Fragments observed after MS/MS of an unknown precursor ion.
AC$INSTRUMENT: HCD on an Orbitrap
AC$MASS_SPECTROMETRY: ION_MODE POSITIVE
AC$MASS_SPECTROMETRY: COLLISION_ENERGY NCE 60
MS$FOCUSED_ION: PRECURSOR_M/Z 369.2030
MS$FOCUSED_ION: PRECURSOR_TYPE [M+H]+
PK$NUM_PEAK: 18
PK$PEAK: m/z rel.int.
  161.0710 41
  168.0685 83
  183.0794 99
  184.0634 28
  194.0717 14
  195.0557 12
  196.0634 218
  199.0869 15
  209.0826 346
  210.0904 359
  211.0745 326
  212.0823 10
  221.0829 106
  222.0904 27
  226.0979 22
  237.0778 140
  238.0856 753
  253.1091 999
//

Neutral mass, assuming [M+H]+: 369.2030 - 1.0073 = 368.1957 Da.
Formula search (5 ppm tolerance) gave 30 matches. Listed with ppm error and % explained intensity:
C11H28N8O4S +0.8 ppm, 99%
C19H24N6O2 -1.0 ppm, 100%
C14H25ClN10 +1.4 ppm, 71%
Candidate C19H24N6O2 preferred (-1.0 ppm, RDBE 11); candidates such as C11H28N8O4S achieve the same coverage only with more heteroatom kinds.
Consistent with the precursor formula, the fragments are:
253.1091 C14H13N4O+, loss of C5H12N2O
237.0778 C13H9N4O+, loss of C6H16N2O
221.0829 C13H9N4+, loss of C6H16N2O2
209.0826 C12H9N4+, loss of C7H16N2O2
All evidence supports C19H24N6O2 with the connectivity COc1cccc(Nc2ncnn3ccc(CN4CCC(N)C(O)C4)c23)c1.
Class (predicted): Organoheterocyclic compounds > Pyrrolotriazines > Pyrrolo2,1-f1,2,4triazines
